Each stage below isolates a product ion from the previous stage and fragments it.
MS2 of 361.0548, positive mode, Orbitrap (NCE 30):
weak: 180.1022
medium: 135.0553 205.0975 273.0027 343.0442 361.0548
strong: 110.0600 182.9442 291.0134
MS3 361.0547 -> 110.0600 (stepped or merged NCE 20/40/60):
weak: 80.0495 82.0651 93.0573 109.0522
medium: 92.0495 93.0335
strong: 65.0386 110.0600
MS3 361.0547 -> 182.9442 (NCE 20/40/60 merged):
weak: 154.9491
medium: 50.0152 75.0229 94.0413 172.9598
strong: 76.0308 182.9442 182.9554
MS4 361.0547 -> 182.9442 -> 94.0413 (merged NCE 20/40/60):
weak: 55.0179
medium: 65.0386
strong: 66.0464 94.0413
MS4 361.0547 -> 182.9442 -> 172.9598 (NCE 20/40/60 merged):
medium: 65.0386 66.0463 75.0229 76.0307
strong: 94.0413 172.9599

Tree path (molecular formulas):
C17H18BrN2O2+ -(C10H14N2O)-> C7H4BrO+
Precursor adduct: [M+H]+
Molecular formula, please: C17H17BrN2O2
Proposed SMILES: CCCC(=O)Nc1cccc(NC(=O)c2ccccc2Br)c1
